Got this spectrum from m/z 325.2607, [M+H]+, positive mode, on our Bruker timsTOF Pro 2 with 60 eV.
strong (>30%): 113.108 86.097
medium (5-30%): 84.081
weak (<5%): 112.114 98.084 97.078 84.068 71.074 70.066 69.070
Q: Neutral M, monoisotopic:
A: 324.2525
Q: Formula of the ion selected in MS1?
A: C17H33N4O2+
Q: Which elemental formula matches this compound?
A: C17H32N4O2
Q: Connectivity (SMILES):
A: CC(C(=O)N1CCCC1)N1CCN(C(=O)C(N)C(C)(C)C)CC1
